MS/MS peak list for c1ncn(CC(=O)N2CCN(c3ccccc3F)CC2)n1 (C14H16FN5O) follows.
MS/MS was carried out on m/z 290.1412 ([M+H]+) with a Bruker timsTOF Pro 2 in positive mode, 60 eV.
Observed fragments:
77.0393 (0.14) / 95.0297 (0.29) /
109.0454 (0.18) / 122.0405 (1.00) /
124.0562 (0.29) / 135.0478 (0.12) /
138.0720 (0.29) / 150.0718 (0.13)
CCS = 174.9
